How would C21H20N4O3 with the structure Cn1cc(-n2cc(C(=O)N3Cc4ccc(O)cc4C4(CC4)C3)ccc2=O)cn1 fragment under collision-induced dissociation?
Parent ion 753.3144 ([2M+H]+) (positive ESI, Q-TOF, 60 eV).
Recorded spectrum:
145.065 <0.02>(C10H9O+) 174.092 <0.27>(C11H12NO+) 202.060 <0.17>(C10H8N3O2+) 204.077 <0.19>(C10H10N3O2+) 377.162 <1.00>(C21H21N4O3+).
Collision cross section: 270.9
